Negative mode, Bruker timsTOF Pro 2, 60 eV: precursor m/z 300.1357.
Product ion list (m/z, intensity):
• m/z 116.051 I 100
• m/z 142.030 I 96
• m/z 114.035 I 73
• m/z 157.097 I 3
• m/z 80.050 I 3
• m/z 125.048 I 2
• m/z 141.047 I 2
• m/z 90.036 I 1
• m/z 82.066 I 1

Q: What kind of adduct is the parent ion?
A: [M-H]-
Q: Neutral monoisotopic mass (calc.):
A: 301.1426
Q: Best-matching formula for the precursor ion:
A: C16H18N3O3-
Q: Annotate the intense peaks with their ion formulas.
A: 157.097 C7H13N2O2-; 142.030 C9H4NO-; 116.051 C8H6N-; 114.035 C8H4N-; 80.050 C5H6N-
Q: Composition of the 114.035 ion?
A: C8H4N-
Q: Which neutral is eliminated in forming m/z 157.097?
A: C9H5NO
Q: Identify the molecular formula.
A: C16H19N3O3
Q: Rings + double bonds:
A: 9
Q: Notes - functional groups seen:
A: amide; methoxy; nitrile; benzene ring; pyrrolidine
Q: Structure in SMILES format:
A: COCC1(C(N)=O)CCCN1C(=O)Cc1ccc(C#N)cc1
Q: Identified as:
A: 1-[2-(4-cyanophenyl)acetyl]-2-(methoxymethyl)pyrrolidine-2-carboxamide
